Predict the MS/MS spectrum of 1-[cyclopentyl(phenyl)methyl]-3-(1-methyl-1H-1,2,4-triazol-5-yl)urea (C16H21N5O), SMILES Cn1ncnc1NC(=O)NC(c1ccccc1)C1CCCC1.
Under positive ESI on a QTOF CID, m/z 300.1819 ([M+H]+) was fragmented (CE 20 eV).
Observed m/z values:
{81.071, 14} (C6H9+)
{91.055, 61} (C7H7+)
{99.068, 19} (C3H7N4+)
{117.071, 5} (C9H9+)
{125.047, 5} (C4H5N4O+)
{142.073, 27} (C4H8N5O+)
{159.118, 100} (C12H15+)
{300.183, 2} (C16H22N5O+)
CCS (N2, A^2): 170.7
